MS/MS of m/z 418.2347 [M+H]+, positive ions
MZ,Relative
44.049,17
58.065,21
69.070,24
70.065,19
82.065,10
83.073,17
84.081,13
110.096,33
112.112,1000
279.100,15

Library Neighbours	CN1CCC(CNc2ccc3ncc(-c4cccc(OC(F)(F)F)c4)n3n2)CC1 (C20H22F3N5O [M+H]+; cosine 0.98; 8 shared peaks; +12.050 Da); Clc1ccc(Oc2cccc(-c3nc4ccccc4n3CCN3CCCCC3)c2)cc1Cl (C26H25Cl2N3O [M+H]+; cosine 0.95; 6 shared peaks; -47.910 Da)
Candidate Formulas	C23H27N7O (-0.7 ppm), C13H33F2N9S2 (+1.4 ppm), C13H36N7O4PS (-3.1 ppm); 41 CHNOPSFCl formulas within 5 ppm
Formula	C23H27N7O
Fragments	112.112 C7H14N+; 110.096 C7H12N+
Rdbe	14
Smiles	CCOc1ccc2cc(-c3nn(CC4CCN(C)CC4)c4ncnc(N)c34)ccc2n1
Instrument	Orbitrap ID-X
Collision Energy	NCE 60%
